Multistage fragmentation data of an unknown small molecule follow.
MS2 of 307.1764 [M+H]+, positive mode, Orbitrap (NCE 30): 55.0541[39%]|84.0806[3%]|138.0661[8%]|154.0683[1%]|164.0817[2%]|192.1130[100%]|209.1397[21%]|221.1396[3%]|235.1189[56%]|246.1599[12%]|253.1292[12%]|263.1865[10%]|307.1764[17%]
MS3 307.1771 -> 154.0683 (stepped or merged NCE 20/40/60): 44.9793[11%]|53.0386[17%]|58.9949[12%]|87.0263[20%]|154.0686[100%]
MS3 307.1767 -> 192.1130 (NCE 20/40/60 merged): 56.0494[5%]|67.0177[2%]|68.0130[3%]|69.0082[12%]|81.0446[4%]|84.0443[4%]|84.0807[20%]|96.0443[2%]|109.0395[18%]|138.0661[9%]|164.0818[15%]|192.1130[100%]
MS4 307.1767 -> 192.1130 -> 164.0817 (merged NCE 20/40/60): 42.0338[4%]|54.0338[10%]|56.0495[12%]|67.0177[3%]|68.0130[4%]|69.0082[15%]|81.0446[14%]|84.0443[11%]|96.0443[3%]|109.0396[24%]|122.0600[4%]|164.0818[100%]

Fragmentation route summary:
C15H23N4O3+ -(C5H9NO2)-> C10H14N3O+ -(C2H4)-> C8H10N3O+
Formula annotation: C15H22N4O3. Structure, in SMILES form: C(=O)(NC1CCCN(c2nc(C)cc(=O)[nH]2)C1)OCC1CC1.
